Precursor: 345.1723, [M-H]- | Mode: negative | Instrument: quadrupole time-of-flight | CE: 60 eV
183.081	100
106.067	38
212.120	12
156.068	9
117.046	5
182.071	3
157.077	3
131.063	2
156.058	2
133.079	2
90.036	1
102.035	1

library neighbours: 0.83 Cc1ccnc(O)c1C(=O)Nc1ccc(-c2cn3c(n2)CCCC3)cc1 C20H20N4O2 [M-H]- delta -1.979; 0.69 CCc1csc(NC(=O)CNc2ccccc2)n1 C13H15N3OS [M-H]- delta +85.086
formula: C21H22N4O
smiles: O=C(Nc1cccc(-c2cn3c(n2)CCCC3)c1)c1cc[nH]c1C1CC1
name: 2-cyclopropyl-N-(3-{5H,6H,7H,8H-imidazo[1,2-a]pyridin-2-yl}phenyl)-1H-pyrrole-3-carboxamide
